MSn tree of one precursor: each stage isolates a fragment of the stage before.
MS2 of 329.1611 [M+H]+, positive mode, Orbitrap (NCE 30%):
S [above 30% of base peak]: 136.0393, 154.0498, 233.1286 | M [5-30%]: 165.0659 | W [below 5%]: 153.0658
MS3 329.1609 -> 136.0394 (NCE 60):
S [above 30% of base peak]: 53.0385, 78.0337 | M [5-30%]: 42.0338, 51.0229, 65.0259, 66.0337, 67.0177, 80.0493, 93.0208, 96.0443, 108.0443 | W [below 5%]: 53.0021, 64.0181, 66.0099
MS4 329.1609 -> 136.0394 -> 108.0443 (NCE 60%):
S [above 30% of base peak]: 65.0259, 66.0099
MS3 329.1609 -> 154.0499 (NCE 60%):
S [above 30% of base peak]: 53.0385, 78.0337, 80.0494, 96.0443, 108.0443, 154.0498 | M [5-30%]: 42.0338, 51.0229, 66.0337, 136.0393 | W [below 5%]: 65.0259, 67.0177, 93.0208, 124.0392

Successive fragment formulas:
C17H21N4O3+ -(C10H15N3O)-> C7H6NO2+ -(CO)-> C6H6NO+
1. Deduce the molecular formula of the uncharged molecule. C17H20N4O3
2. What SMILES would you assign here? Cn1cccc(C(=O)N2CCC(COc3ncccn3)CC2)c1=O
